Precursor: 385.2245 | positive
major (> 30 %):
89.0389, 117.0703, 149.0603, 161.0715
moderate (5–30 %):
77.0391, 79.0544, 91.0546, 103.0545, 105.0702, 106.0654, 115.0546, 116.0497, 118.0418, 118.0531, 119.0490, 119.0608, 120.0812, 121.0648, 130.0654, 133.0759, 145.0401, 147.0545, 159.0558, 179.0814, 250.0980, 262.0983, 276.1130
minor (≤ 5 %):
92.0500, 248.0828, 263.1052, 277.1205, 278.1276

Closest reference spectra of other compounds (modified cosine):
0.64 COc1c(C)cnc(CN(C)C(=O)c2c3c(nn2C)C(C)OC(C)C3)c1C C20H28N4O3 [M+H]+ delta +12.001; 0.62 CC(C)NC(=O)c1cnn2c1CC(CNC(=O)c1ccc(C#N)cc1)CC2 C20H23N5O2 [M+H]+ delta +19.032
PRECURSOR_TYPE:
[M+H]+
Which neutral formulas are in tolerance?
C17H36O7S (-2.5 ppm), C21H28N4O3 (+2.8 ppm), C13H32N6O5S (+4.5 ppm), C17H34ClFN2O4 (-4.9 ppm), C18H30ClFN6 (-8.4 ppm); 56 CHNOPSFCl formulas within 10 ppm
What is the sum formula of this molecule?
C21H28N4O3
Are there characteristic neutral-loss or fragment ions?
91.0546 = benzyl/tropylium; 77.0391 = phenyl
Give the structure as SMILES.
c1nn2c(c1C(=O)NC(C)C)CC(CNC(=O)c1ccc(COC)cc1)CC2
Instrument:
Bruker timsTOF Pro 2
Collision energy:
60 eV
Collision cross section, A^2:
197.9
